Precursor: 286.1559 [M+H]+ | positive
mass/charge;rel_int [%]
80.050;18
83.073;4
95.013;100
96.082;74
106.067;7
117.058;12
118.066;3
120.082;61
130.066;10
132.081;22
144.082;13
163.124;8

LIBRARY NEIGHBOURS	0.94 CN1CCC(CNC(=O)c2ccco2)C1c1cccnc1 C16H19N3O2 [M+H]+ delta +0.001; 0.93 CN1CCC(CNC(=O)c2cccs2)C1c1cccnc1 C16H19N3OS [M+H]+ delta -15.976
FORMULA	C16H19N3O2
FRAGMENTS	120.082 C8H10N+, 96.082 C6H10N+, 95.013 C5H3O2+
SMILES	CN1CCC(CNC(=O)c2ccoc2)C1c1cccnc1
INSTRUMENT	Bruker timsTOF Pro 2
COLLISION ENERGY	40 eV
CCS	167.9
